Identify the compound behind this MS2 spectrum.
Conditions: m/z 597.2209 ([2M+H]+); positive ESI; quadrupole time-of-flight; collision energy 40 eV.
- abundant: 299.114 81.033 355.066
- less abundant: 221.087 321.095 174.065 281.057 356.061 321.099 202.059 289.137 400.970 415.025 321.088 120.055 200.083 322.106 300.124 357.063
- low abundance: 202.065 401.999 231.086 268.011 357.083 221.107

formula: C15H14N4O3
smiles: O=C(CCc1nc(-c2ccccn2)no1)NCc1ccco1
